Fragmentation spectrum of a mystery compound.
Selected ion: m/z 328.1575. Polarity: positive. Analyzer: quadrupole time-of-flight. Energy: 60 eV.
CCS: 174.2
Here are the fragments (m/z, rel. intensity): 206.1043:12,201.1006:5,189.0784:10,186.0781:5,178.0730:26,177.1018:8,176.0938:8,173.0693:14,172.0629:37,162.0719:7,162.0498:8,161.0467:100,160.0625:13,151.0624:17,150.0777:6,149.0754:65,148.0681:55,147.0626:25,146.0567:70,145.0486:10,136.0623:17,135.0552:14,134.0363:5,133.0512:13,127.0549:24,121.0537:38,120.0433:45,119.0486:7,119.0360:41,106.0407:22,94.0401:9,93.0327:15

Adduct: [M+H]+
Formula: C17H18FN5O
Smiles: c1ccc(F)cc1C1CC(O)CN1c1ncnc2c1ncn2CC
